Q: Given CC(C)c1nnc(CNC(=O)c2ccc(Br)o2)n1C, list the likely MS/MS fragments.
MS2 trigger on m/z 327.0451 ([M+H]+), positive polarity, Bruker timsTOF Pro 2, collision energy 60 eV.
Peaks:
# Abundant (over 30%)
116.9342, 172.9241
# Less abundant (5 to 30%)
84.0811, 94.0658, 110.0716, 111.0796, 122.0718, 124.0883, 126.1035, 138.1031, 144.9291
# Low abundance (up to 5%)
95.0738, 108.0822, 109.0650, 139.0988
